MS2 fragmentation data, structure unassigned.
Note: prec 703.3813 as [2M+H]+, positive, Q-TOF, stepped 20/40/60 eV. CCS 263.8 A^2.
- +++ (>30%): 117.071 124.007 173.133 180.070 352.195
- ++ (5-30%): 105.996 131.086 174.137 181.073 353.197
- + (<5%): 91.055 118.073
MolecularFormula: C19H29NO3S
Molecular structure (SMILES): C1Cc2ccccc2C(NC(=O)CS(=O)(=O)C(C)(C)C)C1C(C)C
Library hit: 2-(2-methylpropane-2-sulfonyl)-N-[2-(propan-2-yl)-1,2,3,4-tetrahydronaphthalen-1-yl]acetamide
